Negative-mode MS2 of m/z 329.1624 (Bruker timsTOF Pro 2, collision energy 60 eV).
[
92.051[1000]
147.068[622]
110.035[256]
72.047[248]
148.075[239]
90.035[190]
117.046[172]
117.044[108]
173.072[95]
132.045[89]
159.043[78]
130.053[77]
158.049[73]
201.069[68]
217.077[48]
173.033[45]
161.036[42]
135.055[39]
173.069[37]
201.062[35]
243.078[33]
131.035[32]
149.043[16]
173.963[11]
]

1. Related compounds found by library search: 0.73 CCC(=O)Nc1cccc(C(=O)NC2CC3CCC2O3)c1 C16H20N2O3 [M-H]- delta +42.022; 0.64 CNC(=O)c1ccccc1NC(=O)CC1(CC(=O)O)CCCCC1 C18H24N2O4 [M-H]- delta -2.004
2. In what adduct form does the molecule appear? [M-H]-
3. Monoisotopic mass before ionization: 330.1692
4. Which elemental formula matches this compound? C17H22N4O3
5. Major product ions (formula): 173.072 C10H9N2O-; 148.075 C9H10NO-; 132.045 C8H6NO-; 117.046 C7H5N2-; 110.035 C4H4N3O-; 92.051 C6H6N-; 90.035 C6H4N-; 72.047 C3H6NO-
6. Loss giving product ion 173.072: C7H12N2O2
7. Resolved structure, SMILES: CCC(=O)Nc1cccc(C(=O)NC(c2nc(C)no2)C(C)C)c1
